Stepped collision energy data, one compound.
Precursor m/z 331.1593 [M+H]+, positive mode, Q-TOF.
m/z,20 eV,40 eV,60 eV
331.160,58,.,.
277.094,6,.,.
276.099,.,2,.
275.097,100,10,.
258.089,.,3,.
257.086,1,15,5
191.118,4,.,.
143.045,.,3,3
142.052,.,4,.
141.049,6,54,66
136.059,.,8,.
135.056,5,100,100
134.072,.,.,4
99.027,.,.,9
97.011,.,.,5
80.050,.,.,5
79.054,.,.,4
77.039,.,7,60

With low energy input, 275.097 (C13H15N4OS+) is the prominent product ion; with high energy input, 135.056 (C7H7N2O+) is.
Which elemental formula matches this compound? C17H22N4OS
Deduced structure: n1c(NC(=O)c2cc(C3CC3)n(C(C)(C)C)n2)sc2c1CCC2
